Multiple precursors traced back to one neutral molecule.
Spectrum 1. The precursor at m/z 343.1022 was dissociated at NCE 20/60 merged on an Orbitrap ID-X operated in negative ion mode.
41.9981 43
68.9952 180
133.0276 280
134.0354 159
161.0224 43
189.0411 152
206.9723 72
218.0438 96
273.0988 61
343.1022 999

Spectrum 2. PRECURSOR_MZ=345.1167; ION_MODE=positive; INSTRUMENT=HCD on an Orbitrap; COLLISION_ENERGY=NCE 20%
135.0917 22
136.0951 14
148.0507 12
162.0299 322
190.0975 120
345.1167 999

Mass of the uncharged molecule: 344.1095 from 343.1022 as [M-H]-; 344.1094 from 345.1167 as [M+H]+.
{"formula": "C14H15F3N4O3", "fragments": "from the [M-H]- precursor, 273.0988 C13H13N4O3-, 189.0411 C8H5N4O2-, 134.0354 C6H4N3O-, 133.0276 C6H4F3-, 68.9952 CF3-", "smiles": "CC1(C)CN(C(=O)c2cnc3[nH]c(=O)[nH]c3c2)CC(C(F)(F)F)O1"}
